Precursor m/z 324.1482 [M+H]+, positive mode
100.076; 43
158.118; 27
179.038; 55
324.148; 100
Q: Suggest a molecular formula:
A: C16H22ClN3O2
Q: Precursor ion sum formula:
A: C16H23ClN3O2+
Q: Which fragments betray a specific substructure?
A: 100.076 = methylene-morpholinium
Q: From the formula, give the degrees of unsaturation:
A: 7
Q: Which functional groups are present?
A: methoxy, tertiary amine, benzene ring, morpholine, imidazole, aryl chloride
Q: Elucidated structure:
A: COCCC1COCCN1Cc1nc2ccc(Cl)cc2n1C
Q: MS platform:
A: Bruker timsTOF Pro 2
Q: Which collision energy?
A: 20 eV
Q: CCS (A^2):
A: 172.5
